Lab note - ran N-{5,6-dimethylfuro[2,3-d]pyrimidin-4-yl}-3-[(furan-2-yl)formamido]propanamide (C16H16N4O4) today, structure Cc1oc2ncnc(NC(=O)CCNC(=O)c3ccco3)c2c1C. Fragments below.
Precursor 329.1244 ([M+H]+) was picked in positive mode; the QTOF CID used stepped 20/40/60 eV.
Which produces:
x:92.0499, i:4, annotation:C6H6N+; x:95.0132, i:53, annotation:C5H3O2+; x:112.0397, i:6, annotation:C5H6NO2+; x:120.0447, i:6, annotation:C7H6NO+; x:124.0399, i:17, annotation:C6H6NO2+; x:147.0558, i:24, annotation:C8H7N2O+; x:149.0682, i:2; x:164.0825, i:100, annotation:C8H10N3O+; x:165.0817, i:16; x:166.0503, i:20, annotation:C8H8NO3+; x:176.0822, i:11, annotation:C9H10N3O+; x:200.0821, i:7, annotation:C11H10N3O+; x:218.0929, i:64, annotation:C11H12N3O2+; x:329.1247, i:17, annotation:C16H17N4O4+
